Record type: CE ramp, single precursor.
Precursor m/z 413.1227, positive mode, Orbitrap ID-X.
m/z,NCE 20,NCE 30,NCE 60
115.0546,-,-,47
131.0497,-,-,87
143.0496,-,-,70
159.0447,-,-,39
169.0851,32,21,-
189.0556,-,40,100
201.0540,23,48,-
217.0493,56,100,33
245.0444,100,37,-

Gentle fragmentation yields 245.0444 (C13H9O5+) as the main ion, while stronger fragmentation makes 189.0556 (C11H9O3+) the main ion.
{"adduct": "[M+H]+", "fragments": "245.0444 C13H9O5+; 217.0493 C12H9O4+; 201.0540 C12H9O3+; 189.0556 C11H9O3+; 169.0851 C9H13O3+; 159.0447 C10H7O2+; 143.0496 C10H7O+; 131.0497 C9H7O+", "formula": "C22H20O8", "class": "Lignan lactones", "np_class": "Shikimates and Phenylpropanoids; Lignans", "name": "Podophyllotoxone", "smiles": "COc1cc(C2c3cc4c(cc3C(=O)C3COC(=O)C32)OCO4)cc(OC)c1OC"}
